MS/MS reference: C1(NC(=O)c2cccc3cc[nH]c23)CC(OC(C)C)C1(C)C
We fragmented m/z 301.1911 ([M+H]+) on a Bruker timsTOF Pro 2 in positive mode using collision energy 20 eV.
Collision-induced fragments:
81.070 33
99.081 17
144.045 100
161.072 4
224.107 4
241.134 10
259.144 3
301.192 25
Ion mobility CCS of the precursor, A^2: 178.7
